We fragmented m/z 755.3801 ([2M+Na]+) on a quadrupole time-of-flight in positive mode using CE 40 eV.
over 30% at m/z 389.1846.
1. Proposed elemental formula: C22H26N2O3
2. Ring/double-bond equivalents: 11
